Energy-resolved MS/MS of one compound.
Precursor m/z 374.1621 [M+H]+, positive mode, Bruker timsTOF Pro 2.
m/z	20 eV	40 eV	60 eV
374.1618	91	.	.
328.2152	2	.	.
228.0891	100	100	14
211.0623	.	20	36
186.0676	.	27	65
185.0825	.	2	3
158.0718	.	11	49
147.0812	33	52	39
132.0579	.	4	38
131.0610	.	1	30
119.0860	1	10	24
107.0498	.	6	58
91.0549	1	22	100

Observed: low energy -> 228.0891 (C11H10N5O+) base peak; high energy -> 91.0549 (C7H7+) base peak.
Assign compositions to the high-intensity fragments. 228.0891 C11H10N5O+; 211.0623 C11H7N4O+; 147.0812 C10H11O+; 119.0860 C9H11+; 107.0498 C7H7O+; 91.0549 C7H7+
Which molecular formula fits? C21H19N5O2
Identify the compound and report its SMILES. O=c1[nH]c(NC2CCCOc3ccccc32)nc2c1cnn2-c1ccccc1
